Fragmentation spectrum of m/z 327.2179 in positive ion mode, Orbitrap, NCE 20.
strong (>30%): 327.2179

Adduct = [M+H]+
Candidate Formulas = C19H26N4O (-0.1 ppm), C16H27FN4O2 (-3.6 ppm), C14H26F4N4 (+3.9 ppm), C12H23FN10 (+4.6 ppm); 11 CHNOPSFCl formulas within 5 ppm
Formula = C19H26N4O
Precursor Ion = C19H27N4O+
